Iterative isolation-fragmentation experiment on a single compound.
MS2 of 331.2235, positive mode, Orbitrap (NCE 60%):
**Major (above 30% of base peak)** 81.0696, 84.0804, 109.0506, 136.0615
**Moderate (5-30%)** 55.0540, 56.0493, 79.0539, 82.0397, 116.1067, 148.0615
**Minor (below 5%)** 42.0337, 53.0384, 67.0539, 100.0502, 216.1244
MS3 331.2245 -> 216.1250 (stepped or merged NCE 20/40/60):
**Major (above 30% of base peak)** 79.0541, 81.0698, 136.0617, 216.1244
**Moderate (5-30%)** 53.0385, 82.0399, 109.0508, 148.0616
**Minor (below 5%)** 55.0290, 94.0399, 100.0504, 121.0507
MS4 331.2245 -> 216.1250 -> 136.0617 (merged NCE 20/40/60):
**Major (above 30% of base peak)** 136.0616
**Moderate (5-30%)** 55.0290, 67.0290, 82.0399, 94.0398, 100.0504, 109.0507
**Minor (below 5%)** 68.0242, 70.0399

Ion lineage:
C17H27N6O+ -(C6H13NO)-> C11H14N5+ -(C6H8)-> C5H6N5+
- which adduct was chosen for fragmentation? [M+H]+
- Candidate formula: C17H26N6O
- Translate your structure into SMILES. COC1CCN(C2(CNc3cncc4ncnn34)CCCC2)CC1
